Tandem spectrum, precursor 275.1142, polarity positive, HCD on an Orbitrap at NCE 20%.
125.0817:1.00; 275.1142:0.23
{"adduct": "[M+H]+", "formula": "C13H14N4O3", "fragments": "125.0817 C5H9N4+", "groups": "amide; phenol; methoxy; benzene ring", "smiles": "c1(O)ccc(OC)cc1C(=O)N1CCn2cnnc2C1"}
